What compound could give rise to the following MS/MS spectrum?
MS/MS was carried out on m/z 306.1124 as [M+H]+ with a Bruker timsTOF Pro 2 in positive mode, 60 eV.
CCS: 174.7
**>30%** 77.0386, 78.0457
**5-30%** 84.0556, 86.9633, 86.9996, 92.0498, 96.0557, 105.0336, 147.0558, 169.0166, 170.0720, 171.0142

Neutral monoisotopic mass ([M+H]+): 306.1124 - 1.0073 = 305.1051 Da
Mass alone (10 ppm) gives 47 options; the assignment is C14H16ClN5O, error +2.6 ppm, RDBE 9.
Fragment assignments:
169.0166 C7H6ClN2O+, loss of C7H11N3
147.0558 C8H7N2O+, loss of C6H10ClN3
96.0557 C4H6N3+, loss of C10H11ClN2O
92.0498 C6H6N+, loss of C8H11ClN4O
84.0556 C3H6N3+, loss of C11H11ClN2O
Output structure O=C(Nc1ccnn1CC1CC1)c1[nH]nc(C2CC2)c1Cl, formula C14H16ClN5O.
